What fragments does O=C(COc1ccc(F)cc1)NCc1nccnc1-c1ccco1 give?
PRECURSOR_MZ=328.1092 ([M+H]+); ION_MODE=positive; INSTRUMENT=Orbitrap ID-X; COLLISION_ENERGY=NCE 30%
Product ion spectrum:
[131.0602, 22] C8H7N2+; [159.0551, 100] C9H7N2O+; [216.0767, 5] C11H10N3O2+; [328.1089, 5] C17H15FN3O3+
